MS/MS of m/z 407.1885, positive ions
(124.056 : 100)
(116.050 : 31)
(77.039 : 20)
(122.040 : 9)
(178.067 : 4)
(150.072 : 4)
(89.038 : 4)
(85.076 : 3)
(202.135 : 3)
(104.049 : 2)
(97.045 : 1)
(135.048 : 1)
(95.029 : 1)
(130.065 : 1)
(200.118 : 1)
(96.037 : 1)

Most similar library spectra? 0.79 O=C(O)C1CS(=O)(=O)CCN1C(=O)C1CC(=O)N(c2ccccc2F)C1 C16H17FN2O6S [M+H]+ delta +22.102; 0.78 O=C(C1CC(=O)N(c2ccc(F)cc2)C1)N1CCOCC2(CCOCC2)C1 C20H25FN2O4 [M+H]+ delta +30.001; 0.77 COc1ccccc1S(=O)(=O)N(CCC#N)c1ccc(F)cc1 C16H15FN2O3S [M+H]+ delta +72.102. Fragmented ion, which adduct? [M+H]+. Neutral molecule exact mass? 406.1805. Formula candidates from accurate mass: C20H32F2O2S2 (+0.1 ppm), C23H23FN4O2 (+1.8 ppm), C13H29F3N6OS2 (+3.9 ppm), C10H28ClFN10O2S (+5.5 ppm), C17H27F5O5 (+8.3 ppm); 127 CHNOPSFCl formulas within 10 ppm. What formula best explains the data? C23H23FN4O2. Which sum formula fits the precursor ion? C23H24FN4O2+. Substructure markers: 77.039 = phenyl. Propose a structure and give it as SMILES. N#Cc1ccc(CN2CCN(C(=O)C3CC(=O)N(c4ccccc4F)C3)CC2)cc1. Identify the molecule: 4-({4-[1-(2-fluorophenyl)-5-oxopyrrolidine-3-carbonyl]piperazin-1-yl}methyl)benzonitrile. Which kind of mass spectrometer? Bruker timsTOF Pro 2. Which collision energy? 60 eV. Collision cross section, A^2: 191.2.
